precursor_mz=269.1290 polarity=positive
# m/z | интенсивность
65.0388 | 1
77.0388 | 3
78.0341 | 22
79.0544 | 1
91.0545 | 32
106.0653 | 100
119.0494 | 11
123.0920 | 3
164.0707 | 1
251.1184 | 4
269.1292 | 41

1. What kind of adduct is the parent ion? [M+H]+
2. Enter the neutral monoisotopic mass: 268.1212
3. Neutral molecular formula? C16H16N2O2
4. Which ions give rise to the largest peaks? 251.1184 C16H15N2O+, 119.0494 C8H7O+, 106.0653 C7H8N+, 91.0545 C7H7+, 78.0341 C5H4N+
5. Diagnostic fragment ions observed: 91.0545 = benzyl/tropylium, 77.0388 = phenyl
6. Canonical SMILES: CC(NC(=O)C1Cc2ccccc2O1)c1ccccn1
7. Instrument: Bruker timsTOF Pro 2
8. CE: stepped 20/40/60 eV
9. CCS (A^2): 162.0
